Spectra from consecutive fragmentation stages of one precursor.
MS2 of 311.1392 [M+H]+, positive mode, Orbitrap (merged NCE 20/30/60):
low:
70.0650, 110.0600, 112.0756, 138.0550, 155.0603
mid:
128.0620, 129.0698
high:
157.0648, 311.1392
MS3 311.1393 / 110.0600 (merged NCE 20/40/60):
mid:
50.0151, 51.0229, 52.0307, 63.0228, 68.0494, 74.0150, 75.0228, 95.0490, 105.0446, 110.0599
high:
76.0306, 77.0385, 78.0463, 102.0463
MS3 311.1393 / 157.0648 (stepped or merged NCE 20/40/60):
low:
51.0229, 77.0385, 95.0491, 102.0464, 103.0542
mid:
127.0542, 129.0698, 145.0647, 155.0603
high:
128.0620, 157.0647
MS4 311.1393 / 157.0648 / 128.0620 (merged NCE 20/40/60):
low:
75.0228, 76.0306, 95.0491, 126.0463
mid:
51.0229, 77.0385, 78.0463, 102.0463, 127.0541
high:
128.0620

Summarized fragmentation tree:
C18H19N2O3+, minus C12H11NO2 gives C6H8NO+
C18H19N2O3+, minus C7H10N2O2 gives C11H9O+, minus CHO gives C10H8+
- What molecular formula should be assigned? C18H18N2O3
- Can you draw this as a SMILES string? Cc1noc(C)c1CC(=O)NCc1ccc(-c2ccoc2)cc1
